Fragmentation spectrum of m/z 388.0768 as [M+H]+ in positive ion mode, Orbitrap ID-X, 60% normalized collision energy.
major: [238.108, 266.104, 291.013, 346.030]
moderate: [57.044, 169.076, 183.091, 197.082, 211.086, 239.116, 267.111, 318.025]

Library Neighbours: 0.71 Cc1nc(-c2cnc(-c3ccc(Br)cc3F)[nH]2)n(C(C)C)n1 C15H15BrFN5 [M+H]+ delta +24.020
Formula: C17H18BrN5O
Rdbe: 11
Smiles: Cc1nc(-c2cn3c(n2)-c2ccc(Br)cc2OCC3)n(C(C)C)n1
